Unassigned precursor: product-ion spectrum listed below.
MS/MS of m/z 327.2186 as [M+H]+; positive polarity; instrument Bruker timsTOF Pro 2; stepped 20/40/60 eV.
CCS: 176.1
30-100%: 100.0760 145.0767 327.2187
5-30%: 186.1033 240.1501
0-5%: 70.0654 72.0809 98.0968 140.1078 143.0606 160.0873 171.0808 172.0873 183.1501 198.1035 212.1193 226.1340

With [M+H]+ as the ion type, we get M = 327.2186 - 1.0073 = 326.2113.
With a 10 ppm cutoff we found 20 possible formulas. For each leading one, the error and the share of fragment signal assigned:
C19H26N4O +2.0 ppm, 100%
C17H31N2O2P -3.0 ppm, 73%
C9H24F2N10O +3.3 ppm, 73%
C12H23FN10 +6.8 ppm, 88%
The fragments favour C19H26N4O (+2.0 ppm; RDBE 9).
Fragment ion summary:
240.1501 C15H18N3+, loss of morpholine (C4H9NO)
186.1033 C11H12N3+, loss of C8H15NO
145.0767 C9H9N2+, loss of C10H18N2O
100.0760 C5H10NO+, loss of C14H17N3; methylene-morpholinium
98.0968 C6H12N+, loss of C13H15N3O
Likely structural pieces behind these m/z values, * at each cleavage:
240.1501 *CC1CCCN(c2ncnc3c(C)cccc23)C1
145.0767 *c1ncnc2c(C)cccc12
100.0760 *CN1CCOCC1
98.0968 *CC1CCCN(*)C1
Annotated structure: 8-methyl-4-[(3R)-3-[(morpholin-4-yl)methyl]piperidin-1-yl]quinazoline (C19H26N4O), Cc1cccc2c(N3CCCC(CN4CCOCC4)C3)ncnc12
